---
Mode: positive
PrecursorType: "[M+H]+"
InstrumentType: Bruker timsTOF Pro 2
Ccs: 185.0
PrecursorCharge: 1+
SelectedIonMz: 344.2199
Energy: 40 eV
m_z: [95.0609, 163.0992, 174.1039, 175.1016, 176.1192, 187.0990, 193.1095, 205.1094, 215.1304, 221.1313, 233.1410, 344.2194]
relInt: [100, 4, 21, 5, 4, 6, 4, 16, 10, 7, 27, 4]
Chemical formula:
C17H25N7O
What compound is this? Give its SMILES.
CNC(=O)c1nc(C)c(C)c(N2CCC(NCc3ccn(C)n3)C2)n1
Name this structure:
N,4,5-trimethyl-6-[(3R)-3-{[(1-methyl-1H-pyrazol-3-yl)methyl]amino}pyrrolidin-1-yl]pyrimidine-2-carboxamide
